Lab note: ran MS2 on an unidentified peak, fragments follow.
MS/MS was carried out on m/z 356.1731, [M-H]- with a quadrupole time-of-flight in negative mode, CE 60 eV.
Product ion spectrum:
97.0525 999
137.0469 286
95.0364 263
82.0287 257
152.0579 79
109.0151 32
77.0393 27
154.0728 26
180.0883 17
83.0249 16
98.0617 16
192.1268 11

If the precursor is [M-H]-, then M = 356.1731 + 1.0073 = 357.1804 Da.
45 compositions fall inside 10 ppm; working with C18H23N5O3 (+0.8 ppm; RDBE 10).
Assigned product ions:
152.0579 C5H6N5O-, loss of C13H16O2
137.0469 C5H5N4O-, loss of C13H17NO2
97.0525 C3H5N4-, loss of C15H17NO3
95.0364 C3H3N4-, loss of C15H19NO3
82.0287 C4H4NO-, loss of C14H18N4O2
Q: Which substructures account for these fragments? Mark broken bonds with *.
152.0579 *N(*)CC(=O)Nc1ncnn1C
137.0469 *CC(=O)Nc1ncnn1C
97.0525 *Nc1ncnn1C
95.0364 *Nc1ncnn1C
Annotation: Cn1ncnc1NC(=O)CN1CCCCC(OCc2ccccc2)C1=O, C18H23N5O3
Exact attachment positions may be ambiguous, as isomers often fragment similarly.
